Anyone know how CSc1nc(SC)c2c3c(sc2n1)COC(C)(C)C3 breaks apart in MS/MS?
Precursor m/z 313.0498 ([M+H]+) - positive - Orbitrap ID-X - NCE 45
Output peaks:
strong (>30%): 255.008
medium (5-30%): 207.005 221.021 222.028 239.985 313.050
weak (<5%): 149.030 175.033 182.010 191.981 265.047
